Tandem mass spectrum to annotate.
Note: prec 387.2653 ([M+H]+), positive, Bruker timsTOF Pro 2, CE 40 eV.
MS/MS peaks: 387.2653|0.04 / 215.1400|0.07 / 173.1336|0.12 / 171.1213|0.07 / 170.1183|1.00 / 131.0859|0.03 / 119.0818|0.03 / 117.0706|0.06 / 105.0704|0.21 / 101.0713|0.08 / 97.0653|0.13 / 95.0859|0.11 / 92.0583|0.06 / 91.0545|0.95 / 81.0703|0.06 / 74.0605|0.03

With [M+H]+ as the ion type, we get M = 387.2653 - 1.0073 = 386.2580.
Candidates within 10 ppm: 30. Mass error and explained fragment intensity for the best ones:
C16H34N8OS +1.0 ppm, 97%
C23H34N2O3 +2.8 ppm, 98%
C17H35N6O2P +5.5 ppm, 95%
C16H31FN8O2 +6.8 ppm, 95%
Fragment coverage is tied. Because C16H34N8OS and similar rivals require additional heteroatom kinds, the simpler C23H34N2O3 is chosen (+2.8 ppm; RDBE 8).
Can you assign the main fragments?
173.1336 C13H17+, loss of C10H18N2O3
170.1183 C9H16NO2+, loss of C14H19NO
105.0704 C8H9+, loss of C15H26N2O3
97.0653 C6H9O+, loss of C17H26N2O2
91.0545 C7H7+, loss of C16H28N2O3; benzyl/tropylium
Suggested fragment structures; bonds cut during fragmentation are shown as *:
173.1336 *C(c1ccccc1)C1CCCCC1
170.1183 *CN1CCOC2(CCOCC2)C1
97.0653 *CC1(*)CCOCC1
91.0545 *C(*)c1ccccc1
Identified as O=C(CN1CCOC2(CCOCC2)C1)NC(c1ccccc1)C1CCCCC1 (molecular formula C23H34N2O3).
